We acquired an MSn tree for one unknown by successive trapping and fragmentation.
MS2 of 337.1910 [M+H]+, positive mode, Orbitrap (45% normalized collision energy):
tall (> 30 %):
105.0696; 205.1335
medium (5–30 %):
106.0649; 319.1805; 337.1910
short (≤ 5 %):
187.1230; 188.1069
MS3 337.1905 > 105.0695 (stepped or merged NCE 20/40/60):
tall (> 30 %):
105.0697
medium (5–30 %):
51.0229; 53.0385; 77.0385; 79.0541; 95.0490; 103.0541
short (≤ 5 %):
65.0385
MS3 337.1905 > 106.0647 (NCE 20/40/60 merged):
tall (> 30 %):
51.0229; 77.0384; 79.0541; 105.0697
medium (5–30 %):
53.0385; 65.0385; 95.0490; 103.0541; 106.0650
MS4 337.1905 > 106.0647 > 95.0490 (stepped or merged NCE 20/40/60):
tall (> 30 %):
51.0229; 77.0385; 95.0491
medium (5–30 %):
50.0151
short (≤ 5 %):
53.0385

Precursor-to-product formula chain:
C21H25N2O2+ -(C13H16N2O2)-> C8H9+
C21H25N2O2+ -(C14H17NO2)-> C7H8N+
{"formula": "C21H24N2O2", "smiles": "Cc1cccc(CC(=O)Nc2ccc(C)c(N3CCCCC3=O)c2)c1"}
